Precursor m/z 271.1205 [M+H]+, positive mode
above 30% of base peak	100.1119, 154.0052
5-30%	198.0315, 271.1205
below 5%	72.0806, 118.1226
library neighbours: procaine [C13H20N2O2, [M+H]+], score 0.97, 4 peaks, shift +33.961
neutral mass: 270.1135
candidate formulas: C13H19ClN2O2 (-1.0 ppm), C11H15FN4O3 (+1.5 ppm), C9H17F3N4S (+2.3 ppm); 11 CHNOPSFCl formulas within 5 ppm
formula: C13H19ClN2O2
precursor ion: C13H20ClN2O2+
class: Benzoic acids and derivatives
smiles: CCN(CC)CCOC(=O)c1ccc(N)cc1Cl
name: Chloroprocaine
instrument: Orbitrap ID-X
collision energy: 20% (normalized)
